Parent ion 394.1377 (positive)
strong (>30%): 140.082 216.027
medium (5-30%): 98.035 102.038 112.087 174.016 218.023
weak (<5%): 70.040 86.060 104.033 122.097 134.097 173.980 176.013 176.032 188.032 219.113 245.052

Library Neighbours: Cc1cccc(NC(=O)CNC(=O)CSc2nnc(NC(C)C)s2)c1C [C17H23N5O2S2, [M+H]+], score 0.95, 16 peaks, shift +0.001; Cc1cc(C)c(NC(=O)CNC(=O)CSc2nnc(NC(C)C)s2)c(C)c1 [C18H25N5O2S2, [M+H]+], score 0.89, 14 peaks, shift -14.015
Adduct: [M+H]+
Neutral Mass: 393.1293
Formula: C17H23N5O2S2
Groups: amide, thioether, benzene ring
Smiles: Cc1cccc(C)c1NC(=O)CNC(=O)CSc1nnc(NC(C)C)s1
Instrument: Bruker timsTOF Pro 2
Collision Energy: 40 eV
Ccs: 188.7
